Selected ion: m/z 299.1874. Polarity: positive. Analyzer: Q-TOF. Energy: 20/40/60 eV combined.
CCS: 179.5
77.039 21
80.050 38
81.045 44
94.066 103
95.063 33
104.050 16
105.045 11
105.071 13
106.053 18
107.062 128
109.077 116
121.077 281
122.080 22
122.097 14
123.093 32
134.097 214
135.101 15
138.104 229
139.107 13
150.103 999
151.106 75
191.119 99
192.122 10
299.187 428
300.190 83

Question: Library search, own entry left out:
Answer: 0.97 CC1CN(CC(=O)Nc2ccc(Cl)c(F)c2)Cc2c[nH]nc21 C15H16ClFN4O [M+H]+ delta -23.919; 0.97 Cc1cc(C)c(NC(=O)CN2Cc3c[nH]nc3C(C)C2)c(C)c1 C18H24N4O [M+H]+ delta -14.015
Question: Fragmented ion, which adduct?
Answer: [M+H]+
Question: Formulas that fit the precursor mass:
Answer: C14H23FN4O2 (-1.3 ppm), C17H22N4O (+2.6 ppm), C15H27N2O2P (-3.0 ppm), C11H24F2N4O3 (-5.1 ppm), C10H19FN10 (+7.7 ppm); 17 CHNOPSFCl formulas within 10 ppm
Question: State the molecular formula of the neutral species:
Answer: C17H22N4O
Question: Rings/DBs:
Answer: 9
Question: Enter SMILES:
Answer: Cc1ccc(NC(=O)CN2Cc3c[nH]nc3C(C)C2)cc1C
